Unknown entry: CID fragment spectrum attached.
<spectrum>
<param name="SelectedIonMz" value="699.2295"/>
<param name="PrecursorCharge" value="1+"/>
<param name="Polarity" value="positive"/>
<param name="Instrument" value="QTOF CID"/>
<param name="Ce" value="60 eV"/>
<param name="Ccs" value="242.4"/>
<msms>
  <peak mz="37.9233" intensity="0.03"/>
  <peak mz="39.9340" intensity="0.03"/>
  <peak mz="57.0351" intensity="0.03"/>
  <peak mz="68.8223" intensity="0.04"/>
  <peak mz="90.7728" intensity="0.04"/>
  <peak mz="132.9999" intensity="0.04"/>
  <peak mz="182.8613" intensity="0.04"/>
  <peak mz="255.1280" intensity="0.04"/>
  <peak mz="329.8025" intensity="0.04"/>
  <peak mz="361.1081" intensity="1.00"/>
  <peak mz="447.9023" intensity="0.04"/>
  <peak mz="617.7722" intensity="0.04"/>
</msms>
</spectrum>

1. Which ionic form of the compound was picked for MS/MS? [2M+Na]+
2. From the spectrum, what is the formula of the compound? C17H20ClFN2O2
3. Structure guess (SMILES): O=C(NC1CC1)C1CC2OCCC2N1Cc1cc(F)ccc1Cl
